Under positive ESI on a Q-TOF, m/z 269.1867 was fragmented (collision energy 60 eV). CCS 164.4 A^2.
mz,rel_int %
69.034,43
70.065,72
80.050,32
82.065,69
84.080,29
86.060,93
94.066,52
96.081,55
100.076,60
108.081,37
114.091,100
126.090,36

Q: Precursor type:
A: [M+H]+
Q: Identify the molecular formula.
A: C14H24N2O3
Q: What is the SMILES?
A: C1CN(C2CCN(C(=O)C3(C)COC3)C2C)CCO1
